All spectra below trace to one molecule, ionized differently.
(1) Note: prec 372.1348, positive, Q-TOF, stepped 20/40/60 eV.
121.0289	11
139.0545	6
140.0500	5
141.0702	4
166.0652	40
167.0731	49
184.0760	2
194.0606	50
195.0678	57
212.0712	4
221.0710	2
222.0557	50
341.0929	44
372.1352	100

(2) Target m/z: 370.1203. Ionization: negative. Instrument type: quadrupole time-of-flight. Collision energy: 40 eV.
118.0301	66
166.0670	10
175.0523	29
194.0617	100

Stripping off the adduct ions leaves 371.1275 from 372.1348 as [M+H]+; 371.1276 from 370.1203 as [M-H]-.
Formula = C22H17N3O3
Fragments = from the [M+H]+ precursor, 341.0929 C21H13N2O3+, 222.0557 C14H8NO2+, 195.0678 C13H9NO+, 194.0606 C13H8NO+, 167.0731 C12H9N+
Smiles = CNC(=O)c1ccc(NC(=O)c2cc(-c3ccco3)nc3ccccc23)cc1
